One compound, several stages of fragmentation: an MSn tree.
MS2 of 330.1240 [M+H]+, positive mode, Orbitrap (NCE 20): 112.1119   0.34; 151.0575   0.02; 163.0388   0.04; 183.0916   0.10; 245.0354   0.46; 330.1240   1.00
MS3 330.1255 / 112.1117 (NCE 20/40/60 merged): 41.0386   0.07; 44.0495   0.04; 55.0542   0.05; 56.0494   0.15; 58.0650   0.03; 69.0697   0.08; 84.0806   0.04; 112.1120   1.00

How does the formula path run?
C15H19F3N3S+, minus C8H5F3N2S gives C7H14N+
{"formula": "C15H18F3N3S", "smiles": "Cc1cc(C(F)(F)F)nc(SCCN2CCCCC2)c1C#N"}
